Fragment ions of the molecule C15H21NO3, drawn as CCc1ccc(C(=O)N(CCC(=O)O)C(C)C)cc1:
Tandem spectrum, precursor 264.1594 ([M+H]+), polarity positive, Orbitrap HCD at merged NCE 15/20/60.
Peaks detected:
No.	m/z	Relative intensity	Ion
1	133.065	100	C9H9O+
2	79.054	19	C6H7+
3	105.070	14	C8H9+
4	72.081	14	C4H10N+
5	123.080	12
6	103.054	11	C8H7+
7	264.159	9	C15H22NO3+
8	114.091	5	C6H12NO+
9	95.049	4	C6H7O+
10	246.149	4	C15H20NO2+
